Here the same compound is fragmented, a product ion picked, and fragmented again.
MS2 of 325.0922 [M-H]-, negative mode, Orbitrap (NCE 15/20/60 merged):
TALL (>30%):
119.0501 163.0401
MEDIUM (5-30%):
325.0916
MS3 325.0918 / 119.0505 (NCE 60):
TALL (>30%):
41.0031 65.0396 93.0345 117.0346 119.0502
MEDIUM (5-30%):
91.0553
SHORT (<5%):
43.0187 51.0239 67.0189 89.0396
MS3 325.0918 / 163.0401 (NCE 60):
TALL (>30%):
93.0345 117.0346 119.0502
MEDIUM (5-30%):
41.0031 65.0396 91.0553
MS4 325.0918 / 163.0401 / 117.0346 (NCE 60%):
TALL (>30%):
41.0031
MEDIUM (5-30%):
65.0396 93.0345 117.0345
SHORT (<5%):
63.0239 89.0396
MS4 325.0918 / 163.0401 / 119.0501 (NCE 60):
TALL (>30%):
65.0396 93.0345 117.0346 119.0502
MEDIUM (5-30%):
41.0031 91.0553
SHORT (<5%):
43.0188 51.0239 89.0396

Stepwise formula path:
C15H17O8-, minus C7H10O7 gives C8H7O-
C15H17O8-, minus C6H10O5 gives C9H7O3-, minus CH2O2 gives C8H5O-
C15H17O8-, minus C6H10O5 gives C9H7O3-, minus CO2 gives C8H7O-
- Neutral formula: C15H18O8
- Which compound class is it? Organic oxygen compounds > Organooxygen compounds > Carbohydrates and carbohydrate conjugates
- Suggested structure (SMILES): O=C(O)C=Cc1ccccc1OC1OC(CO)C(O)C(O)C1O
- Record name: Melilotoside
